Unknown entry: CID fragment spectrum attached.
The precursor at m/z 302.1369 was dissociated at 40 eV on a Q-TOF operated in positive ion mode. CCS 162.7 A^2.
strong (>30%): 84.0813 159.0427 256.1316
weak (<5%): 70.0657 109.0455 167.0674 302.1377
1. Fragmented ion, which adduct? [M+H]+
2. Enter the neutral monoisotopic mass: 301.1290
3. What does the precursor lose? CH2O2 (formic acid (or H2O + CO)) to 256.1316
4. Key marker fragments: 70.0657 = pyrrolinium (proline/pyrrolidine immonium)
5. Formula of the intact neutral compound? C15H18F3NO2
6. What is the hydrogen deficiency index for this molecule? 6
7. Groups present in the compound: carboxylic acid, tertiary amine, benzene ring, pyrrolidine, trifluoromethyl
8. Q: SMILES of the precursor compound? O=C(O)C1CCCN1CCCc1ccc(C(F)(F)F)cc1
9. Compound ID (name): 1-{3-[4-(trifluoromethyl)phenyl]propyl}pyrrolidine-2-carboxylic acid
